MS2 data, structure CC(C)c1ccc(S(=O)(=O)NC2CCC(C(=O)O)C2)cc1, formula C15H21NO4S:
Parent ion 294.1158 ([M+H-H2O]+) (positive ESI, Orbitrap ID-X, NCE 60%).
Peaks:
high, above 30% of base peak: 91.0538
mid, 5-30%: 79.0208 103.0538 117.0695 130.0646 137.0957
